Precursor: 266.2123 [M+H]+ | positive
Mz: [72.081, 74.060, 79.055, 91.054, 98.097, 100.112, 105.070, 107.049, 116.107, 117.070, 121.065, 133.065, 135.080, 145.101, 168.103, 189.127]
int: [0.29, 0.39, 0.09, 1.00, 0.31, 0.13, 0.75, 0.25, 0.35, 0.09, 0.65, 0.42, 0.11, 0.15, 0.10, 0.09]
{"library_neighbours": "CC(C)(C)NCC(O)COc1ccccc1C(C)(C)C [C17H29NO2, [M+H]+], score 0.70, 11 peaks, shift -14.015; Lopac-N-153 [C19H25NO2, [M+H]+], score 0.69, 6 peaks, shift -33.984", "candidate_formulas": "C9H27N7S (+0.6 ppm), C13H28FNO3 (-1.1 ppm), C16H27NO2 (+3.2 ppm), C11H28ClN5 (+6.4 ppm); 5 CHNOPSFCl formulas within 10 ppm", "formula": "C16H27NO2", "fragments": "133.065 C9H9O+; 121.065 C8H9O+; 116.107 C6H14NO+; 105.070 C8H9+; 98.097 C6H12N+; 91.054 C7H7+; 74.060 C3H8NO+; 72.081 C4H10N+", "smiles": "CC(C)NCC(O)COc1ccccc1C(C)(C)C", "name": "1-(2-tert-butylphenoxy)-3-[(propan-2-yl)amino]propan-2-ol", "instrument": "Bruker timsTOF Pro 2", "collision_energy": "40 eV", "ccs": "164.8"}
